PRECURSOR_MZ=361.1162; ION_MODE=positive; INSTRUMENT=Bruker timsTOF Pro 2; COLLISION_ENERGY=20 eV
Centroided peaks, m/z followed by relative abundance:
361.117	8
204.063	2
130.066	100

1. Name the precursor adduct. [M+H]+
2. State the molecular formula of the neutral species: C19H15F3N2O2
3. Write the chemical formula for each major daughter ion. 130.066 C9H8N+
4. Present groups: amide; benzene ring; indole; trifluoromethyl
5. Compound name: 2-(1H-indol-3-yl)-1-[6-(trifluoromethyl)-3,4-dihydro-2H-1,4-benzoxazin-4-yl]ethan-1-one
6. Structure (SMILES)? O=C(Cc1c[nH]c2ccccc12)N1CCOc2ccc(C(F)(F)F)cc21
